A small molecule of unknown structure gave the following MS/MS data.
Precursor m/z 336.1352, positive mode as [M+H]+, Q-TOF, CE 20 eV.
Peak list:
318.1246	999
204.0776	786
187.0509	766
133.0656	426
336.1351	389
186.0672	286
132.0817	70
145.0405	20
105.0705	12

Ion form [M+H]+; neutral M computed as 336.1352 - 1.0073 = 335.1279.
Candidates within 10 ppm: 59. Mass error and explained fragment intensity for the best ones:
C16H18FN3O4 -0.6 ppm, 100%
C12H17N9OS +0.7 ppm, 100%
C19H17N3O3 +2.8 ppm, 100%
Fragment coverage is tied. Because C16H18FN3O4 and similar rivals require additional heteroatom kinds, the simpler C19H17N3O3 is chosen (+2.8 ppm; RDBE 13).
Fragment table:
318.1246 C19H16N3O2+, loss of water (H2O)
204.0776 C10H10N3O2+, loss of C9H8O
187.0509 C10H7N2O2+, loss of C9H11NO
186.0672 C10H8N3O+, loss of C9H10O2
133.0656 C9H9O+, loss of C10H9N3O2
132.0817 C9H10N+, loss of C10H8N2O3
Fragment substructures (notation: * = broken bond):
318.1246 *C1Cc2ccccc2C1NC(=O)c1c(-c2ccccn2)noc1C
204.0776 *NC(=O)c1c(-c2ccccn2)noc1C
187.0509 *C(=O)c1c(-c2ccccn2)noc1C
133.0656 *C1c2ccccc2CC1O
The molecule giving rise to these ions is Cc1onc(-c2ccccn2)c1C(=O)NC1c2ccccc2CC1O (C19H17N3O3).
The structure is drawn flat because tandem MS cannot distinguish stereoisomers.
